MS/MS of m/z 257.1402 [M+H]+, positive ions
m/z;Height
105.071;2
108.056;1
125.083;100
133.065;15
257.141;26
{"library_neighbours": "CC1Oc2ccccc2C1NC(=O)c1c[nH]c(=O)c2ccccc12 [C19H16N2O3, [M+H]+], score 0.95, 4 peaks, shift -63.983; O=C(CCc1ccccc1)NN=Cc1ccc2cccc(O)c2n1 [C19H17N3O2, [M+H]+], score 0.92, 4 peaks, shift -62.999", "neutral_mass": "256.1324", "candidate_formulas": "C14H16N4O (+2.0 ppm), C11H22F2O2S (+8.1 ppm), C9H22FN2O3P (-8.9 ppm); 14 CHNOPSFCl formulas within 10 ppm", "formula": "C14H16N4O", "rdbe": "9", "smiles": "Cc1cc(NC2CCOc3ccccc32)nc(N)n1", "instrument": "Bruker timsTOF Pro 2", "collision_energy": "20 eV", "ccs": "164.5"}
